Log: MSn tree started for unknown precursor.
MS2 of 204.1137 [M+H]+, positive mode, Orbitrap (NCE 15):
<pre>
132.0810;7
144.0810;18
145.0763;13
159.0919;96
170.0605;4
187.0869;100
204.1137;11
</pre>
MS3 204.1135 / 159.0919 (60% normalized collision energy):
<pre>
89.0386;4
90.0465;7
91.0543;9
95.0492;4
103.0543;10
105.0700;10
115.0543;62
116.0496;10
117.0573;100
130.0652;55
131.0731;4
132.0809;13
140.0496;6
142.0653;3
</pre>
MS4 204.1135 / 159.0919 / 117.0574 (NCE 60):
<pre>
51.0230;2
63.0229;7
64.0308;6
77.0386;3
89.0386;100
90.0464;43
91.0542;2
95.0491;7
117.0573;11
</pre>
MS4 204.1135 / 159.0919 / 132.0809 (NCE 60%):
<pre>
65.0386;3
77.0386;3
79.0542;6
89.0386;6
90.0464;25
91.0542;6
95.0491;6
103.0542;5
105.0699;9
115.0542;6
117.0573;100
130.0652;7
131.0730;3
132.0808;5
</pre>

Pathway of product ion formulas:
C11H14N3O+, minus CH3NO gives C10H11N2+, minus C2H4N gives C8H7N+
C11H14N3O+, minus CH3NO gives C10H11N2+, minus CHN gives C9H10N+
Formula: C11H13N3O
Name: L-Tryptophanamide
Smiles: O=C(N)C(N)Cc1c[nH]c2ccccc12
